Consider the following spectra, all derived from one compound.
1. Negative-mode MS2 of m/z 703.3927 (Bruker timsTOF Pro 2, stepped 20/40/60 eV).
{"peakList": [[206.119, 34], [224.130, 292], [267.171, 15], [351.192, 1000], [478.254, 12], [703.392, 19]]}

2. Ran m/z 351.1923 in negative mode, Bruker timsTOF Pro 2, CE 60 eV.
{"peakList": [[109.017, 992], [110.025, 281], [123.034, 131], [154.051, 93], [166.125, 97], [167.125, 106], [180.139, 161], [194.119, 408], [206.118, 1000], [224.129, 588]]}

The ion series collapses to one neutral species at 352.2000 from 703.3927 as [2M-H]-, 352.1996 from 351.1923 as [M-H]-.
{"formula": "C18H28N2O5", "fragments": "from the [M-H]- precursor, 224.129 C12H18NO3-, 194.119 C11H16NO2-, 180.139 C11H18NO-, 110.025 C5H4NO2-, 109.017 C5H3NO2-", "smiles": "O=C(O)CC1CN(C(=O)C2CC(=O)N(C3CCCCCC3)C2)CCO1", "name": "2-[4-(1-cycloheptyl-5-oxopyrrolidine-3-carbonyl)morpholin-2-yl]acetic acid"}
